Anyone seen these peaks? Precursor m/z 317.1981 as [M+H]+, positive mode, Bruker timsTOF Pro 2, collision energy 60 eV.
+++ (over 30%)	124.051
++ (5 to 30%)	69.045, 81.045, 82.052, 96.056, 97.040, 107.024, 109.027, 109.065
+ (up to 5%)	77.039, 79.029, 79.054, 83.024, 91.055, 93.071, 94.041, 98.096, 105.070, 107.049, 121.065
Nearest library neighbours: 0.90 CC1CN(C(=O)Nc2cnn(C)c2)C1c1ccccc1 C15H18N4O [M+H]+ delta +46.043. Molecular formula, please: C17H24N4O2. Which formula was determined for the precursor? C17H25N4O2+. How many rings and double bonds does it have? 8. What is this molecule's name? 2-(5-ethylfuran-2-yl)-4-methyl-N-(1-methyl-1H-pyrazol-4-yl)piperidine-1-carboxamide. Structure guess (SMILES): CCc1ccc(C2CC(C)CCN2C(=O)Nc2cnn(C)c2)o1.
